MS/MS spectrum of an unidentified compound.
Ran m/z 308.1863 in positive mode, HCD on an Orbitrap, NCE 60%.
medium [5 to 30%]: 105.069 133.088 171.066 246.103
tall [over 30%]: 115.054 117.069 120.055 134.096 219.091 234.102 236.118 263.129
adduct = [M+H]+
neutral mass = 307.1797
precursor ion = C18H22N5+
formula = C18H21N5
groups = tertiary amine, aniline nitrogen, benzene ring, pyridine, pyrimidine
smiles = Cc1ccc(C(CNc2ncnc3ncccc23)N(C)C)cc1
